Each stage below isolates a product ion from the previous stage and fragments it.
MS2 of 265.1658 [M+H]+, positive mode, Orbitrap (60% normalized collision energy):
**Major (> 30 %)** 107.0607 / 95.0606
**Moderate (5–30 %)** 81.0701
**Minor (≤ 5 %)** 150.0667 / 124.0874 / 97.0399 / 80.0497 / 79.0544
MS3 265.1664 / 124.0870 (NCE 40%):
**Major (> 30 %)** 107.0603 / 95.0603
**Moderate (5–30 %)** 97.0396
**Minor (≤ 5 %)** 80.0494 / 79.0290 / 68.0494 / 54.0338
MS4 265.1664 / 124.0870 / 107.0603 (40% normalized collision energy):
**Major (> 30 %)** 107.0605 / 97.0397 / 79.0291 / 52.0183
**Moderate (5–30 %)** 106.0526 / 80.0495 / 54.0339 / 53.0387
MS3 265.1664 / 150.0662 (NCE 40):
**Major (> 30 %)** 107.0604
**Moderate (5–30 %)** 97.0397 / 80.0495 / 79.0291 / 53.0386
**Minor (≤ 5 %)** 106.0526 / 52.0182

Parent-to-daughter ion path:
C13H21N4O2+, minus C7H11NO2 gives C6H10N3+, minus H3N gives C6H7N2+
C13H21N4O2+, minus C6H13NO gives C7H8N3O+
Elemental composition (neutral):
C13H20N4O2
Top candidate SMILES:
c1nccnc1CCNC(=O)NC1CCC(O)CC1
